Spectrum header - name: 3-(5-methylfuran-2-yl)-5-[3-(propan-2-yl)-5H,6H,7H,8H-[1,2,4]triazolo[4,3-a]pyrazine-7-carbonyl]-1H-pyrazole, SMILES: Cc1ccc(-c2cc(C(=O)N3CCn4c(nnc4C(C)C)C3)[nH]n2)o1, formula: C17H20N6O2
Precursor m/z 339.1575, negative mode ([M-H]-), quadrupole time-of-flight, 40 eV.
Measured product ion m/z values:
mz = [216.078,147.057,106.030,105.046,165.115];
i = [1.00,0.82,0.44,0.09,0.08];
annotation = ["C11H10N3O2-","C8H7N2O-","","C6H5N2-","C8H13N4-"]
Collision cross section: 194.0
